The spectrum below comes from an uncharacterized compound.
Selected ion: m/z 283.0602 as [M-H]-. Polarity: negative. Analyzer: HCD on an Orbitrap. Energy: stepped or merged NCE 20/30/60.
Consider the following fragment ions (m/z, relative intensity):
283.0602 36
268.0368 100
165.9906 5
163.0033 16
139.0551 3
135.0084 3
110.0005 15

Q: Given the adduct [M-H]-, what is the neutral mass? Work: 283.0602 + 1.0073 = 284.0675 Da.
Tolerance 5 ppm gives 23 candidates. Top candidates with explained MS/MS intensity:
C10H13N4O4P +0.1 ppm, 97%
C14H14F2O2S -2.7 ppm, 100%
C16H12O5 -3.5 ppm, 100%
C7H14FN4O5P -3.9 ppm, 98%
Result: C16H12O5 (-3.5 ppm, RDBE 11). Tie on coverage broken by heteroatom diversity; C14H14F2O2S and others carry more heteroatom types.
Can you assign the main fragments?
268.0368 C15H8O5-, loss of a methyl radical (CH3)
163.0033 C8H3O4-, loss of C8H8O
Which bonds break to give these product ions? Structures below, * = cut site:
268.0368 *Oc1c(O)cc(O)c2c(=O)cc(-c3ccccc3)oc12
Confirmed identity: Wogonin, C16H12O5, c1ccc(-c2cc(=O)c3c(O)cc(O)c(OC)c3o2)cc1
To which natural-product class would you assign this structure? Shikimates and Phenylpropanoids > Flavonoids > Flavones
